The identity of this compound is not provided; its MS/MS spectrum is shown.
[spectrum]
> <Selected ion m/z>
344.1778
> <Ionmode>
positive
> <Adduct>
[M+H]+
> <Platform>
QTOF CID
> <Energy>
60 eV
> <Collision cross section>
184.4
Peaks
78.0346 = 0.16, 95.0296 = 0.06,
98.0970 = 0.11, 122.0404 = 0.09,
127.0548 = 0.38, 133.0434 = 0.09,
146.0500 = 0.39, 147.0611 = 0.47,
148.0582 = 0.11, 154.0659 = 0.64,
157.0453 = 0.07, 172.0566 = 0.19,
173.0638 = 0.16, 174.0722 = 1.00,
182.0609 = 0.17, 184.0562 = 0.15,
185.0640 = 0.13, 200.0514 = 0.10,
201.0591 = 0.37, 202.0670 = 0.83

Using [M+H]+, the arithmetic 344.1778 - 1.0073 gives 343.1705 Da for M.
Candidate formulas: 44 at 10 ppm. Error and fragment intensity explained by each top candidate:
C19H22FN3O2 +2.7 ppm, 90%
C9H20F3N9O2 +3.8 ppm, 74%
C14H25N5O3S +7.9 ppm, 66%
C24H22FN -9.0 ppm, 70%
Formula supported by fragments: C19H22FN3O2, +2.7 ppm, RDBE 10.
The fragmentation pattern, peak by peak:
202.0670 C12H9FNO+, loss of C7H14N2O
201.0591 C12H8FNO+, loss of C7H15N2O
185.0640 C12H8FN+, loss of C7H15N2O2
184.0562 C12H7FN+, loss of C7H16N2O2
174.0722 C11H9FN+, loss of C8H14N2O2
173.0638 C11H8FN+, loss of C8H15N2O2
172.0566 C11H7FN+, loss of C8H16N2O2
Substructures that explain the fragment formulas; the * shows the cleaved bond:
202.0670 *Cc1cccnc1Oc1cccc(F)c1
201.0591 *Cc1cccnc1Oc1cccc(F)c1
Formula C19H22FN3O2 - structure CC1CCCCN1C(=O)NCc1cccnc1Oc1cccc(F)c1.
